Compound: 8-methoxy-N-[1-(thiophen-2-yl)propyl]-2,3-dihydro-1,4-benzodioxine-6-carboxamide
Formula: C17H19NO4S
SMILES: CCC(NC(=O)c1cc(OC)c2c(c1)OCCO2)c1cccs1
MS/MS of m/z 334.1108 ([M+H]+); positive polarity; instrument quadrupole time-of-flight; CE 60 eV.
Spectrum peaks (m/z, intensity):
77.0384 26
79.0539 33
81.0698 38
85.0111 22
91.0546 57
95.0496 39
97.0109 999
99.0064 34
111.0443 21
125.0420 95
136.0515 28
137.0236 28
Collision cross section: 179.0
